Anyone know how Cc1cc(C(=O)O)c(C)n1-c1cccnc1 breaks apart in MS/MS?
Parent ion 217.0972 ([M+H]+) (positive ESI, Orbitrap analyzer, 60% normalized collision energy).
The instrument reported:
       MZ     Abund annotation
  79.0416         7    C5H5N+
  80.0494        13    C5H6N+
  94.0651         6    C6H8N+
 103.0542         4
 115.0543         3
 117.0573        30
 118.0651         3
 130.0652        25
 131.0730         9
 132.0808         6
 144.0808         9
 154.0652         5   C11H8N+
 155.0603         6  C10H7N2+
 156.0681        12  C10H8N2+
 157.0761       100  C10H9N2+
 158.0838        34 C10H10N2+
 171.0918        22 C11H11N2+
 173.0712         4 C10H9N2O+
 173.1075        10 C11H13N2+
 201.0659         8 C11H9N2O2+
